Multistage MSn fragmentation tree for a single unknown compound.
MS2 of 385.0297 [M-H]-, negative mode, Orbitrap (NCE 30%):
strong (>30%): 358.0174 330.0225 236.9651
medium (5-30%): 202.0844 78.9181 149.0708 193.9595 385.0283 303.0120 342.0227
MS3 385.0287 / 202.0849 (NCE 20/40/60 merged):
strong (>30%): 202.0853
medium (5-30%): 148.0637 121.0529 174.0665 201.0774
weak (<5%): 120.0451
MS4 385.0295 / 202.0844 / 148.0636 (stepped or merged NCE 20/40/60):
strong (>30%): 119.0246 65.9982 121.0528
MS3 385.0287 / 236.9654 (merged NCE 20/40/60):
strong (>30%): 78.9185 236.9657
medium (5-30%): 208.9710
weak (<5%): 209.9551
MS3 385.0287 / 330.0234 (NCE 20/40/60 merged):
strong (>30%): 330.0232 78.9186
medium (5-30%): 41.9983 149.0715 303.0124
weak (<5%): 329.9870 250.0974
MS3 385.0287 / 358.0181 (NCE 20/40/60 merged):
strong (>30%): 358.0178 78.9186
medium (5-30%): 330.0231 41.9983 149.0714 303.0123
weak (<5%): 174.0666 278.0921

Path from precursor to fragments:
C17H14BrN4O2-, minus C7H4BrO gives C10H10N4O-, minus C2H2N2 gives C8H8N2O-
C17H14BrN4O2-, minus C2HNO gives C15H13BrN3O-
C17H14BrN4O2-, minus CHN gives C16H13BrN3O2-
Formula: C17H15BrN4O2. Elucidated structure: O=C(Cn1c2c(c(=O)n3ncnc13)CCCC2)c1ccc(Br)cc1.
